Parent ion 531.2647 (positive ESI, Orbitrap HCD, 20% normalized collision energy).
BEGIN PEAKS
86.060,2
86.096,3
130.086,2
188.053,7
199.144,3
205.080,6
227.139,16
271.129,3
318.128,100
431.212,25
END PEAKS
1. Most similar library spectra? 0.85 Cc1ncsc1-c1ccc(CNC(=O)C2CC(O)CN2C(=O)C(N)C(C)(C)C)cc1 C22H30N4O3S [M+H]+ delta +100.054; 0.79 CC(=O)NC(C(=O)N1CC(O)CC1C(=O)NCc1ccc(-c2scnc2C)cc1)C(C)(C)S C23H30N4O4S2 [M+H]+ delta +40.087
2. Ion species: [M+H]+
3. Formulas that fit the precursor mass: C16H35FN10O9 (+0.3 ppm), C33H36F2N2S (+1.3 ppm), C24H37ClF2N6O3 (-1.8 ppm), C27H38N4O5S (+2.1 ppm); 147 CHNOPSFCl formulas within 5 ppm
4. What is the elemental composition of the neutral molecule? C27H38N4O5S
5. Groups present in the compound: amide, alcohol, carbamate, benzene ring, pyrrolidine, thiazole
6. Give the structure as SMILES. Cc1ncsc1-c1ccc(CNC(=O)C2CC(O)CN2C(=O)C(NC(=O)OC(C)(C)C)C(C)(C)C)cc1
7. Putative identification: (S,R,S)-AHPC-Boc
